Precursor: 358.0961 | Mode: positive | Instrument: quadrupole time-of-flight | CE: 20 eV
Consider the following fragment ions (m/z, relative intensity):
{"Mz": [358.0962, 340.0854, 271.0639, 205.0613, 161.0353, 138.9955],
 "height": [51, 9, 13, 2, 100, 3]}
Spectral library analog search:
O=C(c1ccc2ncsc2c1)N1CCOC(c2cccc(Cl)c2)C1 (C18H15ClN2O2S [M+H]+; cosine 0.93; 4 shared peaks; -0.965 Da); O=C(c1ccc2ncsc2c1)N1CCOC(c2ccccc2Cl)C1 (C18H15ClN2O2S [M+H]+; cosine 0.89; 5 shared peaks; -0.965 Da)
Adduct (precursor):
[M+H]+
Exact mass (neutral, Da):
357.0880
Formula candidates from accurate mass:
C10H18Cl2FN7O2 (+1.4 ppm), C18H16ClN3O3 (+2.3 ppm), C15H17ClF5NO (-8.6 ppm); 103 CHNOPSFCl formulas within 10 ppm
Neutral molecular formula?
C18H16ClN3O3
Assign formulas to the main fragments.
340.0854 C18H15ClN3O2+; 161.0353 C8H5N2O2+
Which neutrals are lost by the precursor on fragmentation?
H2O (water) to 340.0854
Functional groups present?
amide; benzene ring; morpholine; imidazole; aryl chloride
What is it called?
5-[(2S)-2-(4-chlorophenyl)morpholine-4-carbonyl]-2,3-dihydro-1H-1,3-benzodiazol-2-one
Best-matching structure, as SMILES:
O=C(c1ccc2[nH]c(=O)[nH]c2c1)N1CCOC(c2ccc(Cl)cc2)C1
